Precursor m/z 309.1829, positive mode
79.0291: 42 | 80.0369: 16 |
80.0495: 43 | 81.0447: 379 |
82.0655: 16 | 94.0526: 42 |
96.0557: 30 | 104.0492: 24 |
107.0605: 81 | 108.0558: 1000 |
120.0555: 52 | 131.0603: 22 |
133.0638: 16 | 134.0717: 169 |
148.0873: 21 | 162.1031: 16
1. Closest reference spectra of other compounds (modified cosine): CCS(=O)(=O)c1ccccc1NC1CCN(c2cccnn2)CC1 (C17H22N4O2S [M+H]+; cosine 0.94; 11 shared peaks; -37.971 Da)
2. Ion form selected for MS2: [M+H]+
3. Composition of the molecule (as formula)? C17H20N6
4. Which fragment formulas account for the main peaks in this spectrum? 134.0717 C7H8N3+; 108.0558 C5H6N3+; 81.0447 C4H5N2+
5. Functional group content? nitrile; pyridine; piperidine
6. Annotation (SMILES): Cc1cc(C)nc(NC2CCN(c3cccnn3)CC2)c1C#N
7. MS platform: Bruker timsTOF Pro 2
8. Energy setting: 60 eV
9. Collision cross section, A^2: 176.8
